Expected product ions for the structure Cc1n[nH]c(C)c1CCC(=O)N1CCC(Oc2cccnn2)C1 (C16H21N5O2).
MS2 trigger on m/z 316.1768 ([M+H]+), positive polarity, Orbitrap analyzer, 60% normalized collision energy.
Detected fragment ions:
    55.0177 (142)
    68.0492 (32)
    70.0649 (1000)
    97.0395 (107)
    97.0759 (197)
    109.0759 (638)
    121.0758 (22)
    151.0868 (242)
